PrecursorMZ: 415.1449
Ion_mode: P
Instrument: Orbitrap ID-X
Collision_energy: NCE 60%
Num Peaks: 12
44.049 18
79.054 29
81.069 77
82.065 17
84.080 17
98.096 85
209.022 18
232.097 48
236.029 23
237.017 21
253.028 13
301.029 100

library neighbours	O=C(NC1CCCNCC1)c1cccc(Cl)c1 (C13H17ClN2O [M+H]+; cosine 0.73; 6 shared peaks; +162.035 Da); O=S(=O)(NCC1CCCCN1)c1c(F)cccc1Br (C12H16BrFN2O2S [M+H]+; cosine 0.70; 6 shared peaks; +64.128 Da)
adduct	[M+H]+
formula	C17H20F6N2O3
fragments	301.029 C11H7F6O3+, 98.096 C6H12N+, 81.069 C6H9+
diagnostic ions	84.080 = tetrahydropyridinium (piperidine type)
class	Benzoic acids and derivatives
smiles	O=C(NCC1CCCCN1)c1cc(OCC(F)(F)F)ccc1OCC(F)(F)F
name	flecainide
